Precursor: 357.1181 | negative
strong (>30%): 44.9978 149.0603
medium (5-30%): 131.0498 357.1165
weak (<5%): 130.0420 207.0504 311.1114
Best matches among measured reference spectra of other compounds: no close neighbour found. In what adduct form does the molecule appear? [M+HCOO]-. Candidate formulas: C14H15F3N4O (+0.3 ppm), C9H21FN6OS2 (-1.1 ppm), C15H20O7 (-3.2 ppm), C10H17N8O2P (-4.2 ppm), C19H20O2S (+4.8 ppm); 23 CHNOPSFCl formulas within 5 ppm. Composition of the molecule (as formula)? C15H20O7. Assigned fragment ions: 311.1114 C15H19O7-; 149.0603 C9H9O2-; 131.0498 C9H7O-; 130.0420 C9H6O-; 44.9978 CHO2-. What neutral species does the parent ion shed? CH2O2 (formic acid from the adduct) to 311.1114. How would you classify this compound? Carbohydrates and carbohydrate conjugates. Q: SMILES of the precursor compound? OCC=Cc1ccc(OC2OC(CO)C(O)C(O)C2O)cc1. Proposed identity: p-Coumaryl alcohol 4-O-glucoside. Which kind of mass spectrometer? Orbitrap ID-X. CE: stepped or merged NCE 15/20/60.
